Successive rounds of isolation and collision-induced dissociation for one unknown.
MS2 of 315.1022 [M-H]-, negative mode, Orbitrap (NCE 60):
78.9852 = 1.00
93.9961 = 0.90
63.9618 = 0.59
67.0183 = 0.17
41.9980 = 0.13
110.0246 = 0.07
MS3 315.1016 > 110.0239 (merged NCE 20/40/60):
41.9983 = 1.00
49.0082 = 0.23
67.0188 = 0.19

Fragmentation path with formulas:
C13H19N2O5S- -(C8H15NO3S)-> C5H4NO2-
Formula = C13H20N2O5S
Smiles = COC1(CNC(=O)c2ccoc2)CCN(S(C)(=O)=O)CC1
